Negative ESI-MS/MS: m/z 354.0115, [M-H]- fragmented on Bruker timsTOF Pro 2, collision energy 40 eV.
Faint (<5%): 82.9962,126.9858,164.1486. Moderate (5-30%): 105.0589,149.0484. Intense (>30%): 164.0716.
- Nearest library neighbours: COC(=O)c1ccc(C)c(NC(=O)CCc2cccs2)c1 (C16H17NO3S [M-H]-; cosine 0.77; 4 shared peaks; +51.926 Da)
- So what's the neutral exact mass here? 355.0184
- Identify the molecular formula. C14H13NO6S2
- Top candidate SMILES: COC(=O)c1ccc(C)c(NS(=O)(=O)c2cc(C(=O)O)cs2)c1
